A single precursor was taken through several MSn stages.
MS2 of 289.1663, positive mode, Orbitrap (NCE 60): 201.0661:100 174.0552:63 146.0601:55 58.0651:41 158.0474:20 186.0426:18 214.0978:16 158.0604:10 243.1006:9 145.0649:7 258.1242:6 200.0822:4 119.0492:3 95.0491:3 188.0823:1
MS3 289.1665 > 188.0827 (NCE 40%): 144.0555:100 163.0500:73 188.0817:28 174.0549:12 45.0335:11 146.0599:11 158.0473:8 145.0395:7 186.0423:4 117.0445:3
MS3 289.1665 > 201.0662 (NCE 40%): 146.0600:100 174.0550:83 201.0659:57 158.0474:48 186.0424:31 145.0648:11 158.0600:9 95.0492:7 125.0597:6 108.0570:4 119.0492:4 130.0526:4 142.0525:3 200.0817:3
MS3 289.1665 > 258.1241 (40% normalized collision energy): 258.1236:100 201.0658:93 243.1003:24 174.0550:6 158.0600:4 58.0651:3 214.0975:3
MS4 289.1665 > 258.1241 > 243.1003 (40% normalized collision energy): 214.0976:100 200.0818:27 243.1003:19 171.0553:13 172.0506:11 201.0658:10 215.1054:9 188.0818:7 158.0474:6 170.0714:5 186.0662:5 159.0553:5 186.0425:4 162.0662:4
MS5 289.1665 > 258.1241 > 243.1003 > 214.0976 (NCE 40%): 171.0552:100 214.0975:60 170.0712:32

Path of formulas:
C15H21N4O2+ -(C5H11NO)-> C10H10N3O+
C15H21N4O2+ -(C4H12N2)-> C11H9N2O2+
C15H21N4O2+ -(CH5N)-> C14H16N3O2+ -(CH3)-> C13H13N3O2+ -(CHO)-> C12H12N3O+
adduct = [M+H]+
formula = C15H20N4O2
smiles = CNCCN(C)C(=O)c1cn[nH]c1-c1ccc(OC)cc1
